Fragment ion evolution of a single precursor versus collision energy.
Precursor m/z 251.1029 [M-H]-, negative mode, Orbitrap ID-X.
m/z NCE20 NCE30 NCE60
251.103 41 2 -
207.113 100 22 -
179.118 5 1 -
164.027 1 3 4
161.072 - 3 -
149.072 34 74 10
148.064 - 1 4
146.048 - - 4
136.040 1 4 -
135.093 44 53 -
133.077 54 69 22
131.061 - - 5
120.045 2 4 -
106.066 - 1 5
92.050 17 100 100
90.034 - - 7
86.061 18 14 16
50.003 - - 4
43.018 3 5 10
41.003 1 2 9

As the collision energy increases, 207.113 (C11H15N2O2-) gives way to 92.050 (C6H6N-) as the dominant ion.
1. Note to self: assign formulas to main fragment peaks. 207.113 C11H15N2O2-; 149.072 C8H9N2O-; 135.093 C8H11N2-; 133.077 C8H9N2-; 92.050 C6H6N-; 86.061 C4H8NO-; 43.018 C2H3O-
2. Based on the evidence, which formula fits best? C12H16N2O4
3. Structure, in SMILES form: OC(C)CN(C)C(=O)c1ccc(C(=O)O)c(C)n1
